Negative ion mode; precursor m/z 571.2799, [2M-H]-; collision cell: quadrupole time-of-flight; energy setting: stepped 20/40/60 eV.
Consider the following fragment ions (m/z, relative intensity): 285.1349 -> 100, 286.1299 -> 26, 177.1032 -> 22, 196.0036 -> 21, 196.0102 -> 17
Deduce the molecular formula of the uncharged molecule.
C15H18N4O2
Which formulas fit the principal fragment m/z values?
285.1349 C15H17N4O2-, 177.1032 C10H13N2O-
Annotation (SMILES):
Cc1nc(C(=O)N2CCN(c3cccc(O)c3)CC2)c[nH]1
Proposed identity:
3-[4-(2-methyl-1H-imidazole-4-carbonyl)piperazin-1-yl]phenol
